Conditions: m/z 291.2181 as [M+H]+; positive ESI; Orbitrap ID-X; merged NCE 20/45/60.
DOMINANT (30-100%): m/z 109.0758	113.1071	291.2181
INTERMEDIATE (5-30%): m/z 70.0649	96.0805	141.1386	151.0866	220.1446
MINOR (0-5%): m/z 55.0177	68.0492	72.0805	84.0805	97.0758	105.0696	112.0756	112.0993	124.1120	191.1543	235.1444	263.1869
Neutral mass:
290.2107
Which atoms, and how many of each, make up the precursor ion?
C16H27N4O+
Write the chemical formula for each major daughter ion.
151.0866 C8H11N2O+, 141.1386 C8H17N2+, 113.1071 C6H13N2+, 109.0758 C6H9N2+, 70.0649 C4H8N+
The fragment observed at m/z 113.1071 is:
C6H13N2+
Neutral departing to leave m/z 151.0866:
C8H16N2
Are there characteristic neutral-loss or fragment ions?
70.0649 = pyrrolinium (proline/pyrrolidine immonium)
Which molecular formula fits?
C16H26N4O
Sum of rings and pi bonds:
6
Functional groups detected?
amide, tertiary amine, pyrrolidine, pyrazole
Enter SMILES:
Cc1n[nH]c(C)c1CCC(=O)N1CCC(N2CCCC2)C1
